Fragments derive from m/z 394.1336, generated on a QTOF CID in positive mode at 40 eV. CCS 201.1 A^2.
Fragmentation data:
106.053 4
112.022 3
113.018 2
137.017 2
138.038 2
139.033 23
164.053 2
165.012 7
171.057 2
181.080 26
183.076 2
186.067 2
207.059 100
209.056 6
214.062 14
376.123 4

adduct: [M+H]+
formula: C20H19N5O2S
smiles: CC(C)c1nn(C)c2sc(C(=O)Nc3cccc(Oc4cccnn4)c3)cc12
